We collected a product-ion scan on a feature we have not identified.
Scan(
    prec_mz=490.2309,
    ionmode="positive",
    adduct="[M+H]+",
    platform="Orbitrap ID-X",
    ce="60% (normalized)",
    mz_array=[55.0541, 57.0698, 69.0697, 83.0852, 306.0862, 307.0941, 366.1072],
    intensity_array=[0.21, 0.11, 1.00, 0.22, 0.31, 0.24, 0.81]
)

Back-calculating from [M+H]+, 490.2309 - 1.0073 yields a neutral mass of 489.2236 Da.
Mass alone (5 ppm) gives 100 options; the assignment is C26H30F3N3O3, error -0.6 ppm, RDBE 12.
With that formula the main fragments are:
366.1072 C17H15F3N3O3+, loss of C9H16
306.0862 C17H12N3O3+, loss of C9H19F3
83.0852 C6H11+, loss of C20H20F3N3O3
69.0697 C5H9+, loss of C21H22F3N3O3
55.0541 C4H7+, loss of C22H24F3N3O3
Putative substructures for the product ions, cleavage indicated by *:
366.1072 *n1c(Nc2ccc(OC(F)(F)F)cc2)nc2cc(CCC(=O)O)ccc21
83.0852 *C(C)CC(*)(C)C
69.0697 *CC(C)(C)C*
Identified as CC1CC(n2c(Nc3ccc(OC(F)(F)F)cc3)nc3cc(CCC(=O)O)ccc32)CC(C)(C)C1 (molecular formula C26H30F3N3O3).
